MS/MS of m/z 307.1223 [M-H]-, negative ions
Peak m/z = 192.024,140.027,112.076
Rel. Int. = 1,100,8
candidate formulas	C9H20F4N4OS (+0.6 ppm), C13H24O6S (+0.7 ppm), C16H21ClN2O2 (+1.4 ppm); 36 CHNOPSFCl formulas within 10 ppm
formula	C16H21ClN2O2
fragments	140.027 C7H7ClN-, 112.076 C6H10NO-
rdbe	7
groups	amide, benzene ring, aryl chloride
smiles	Cc1ccc(NC(=O)CCNC(=O)C2CCCC2)cc1Cl
instrument	Bruker timsTOF Pro 2
collision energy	60 eV
ccs	179.2
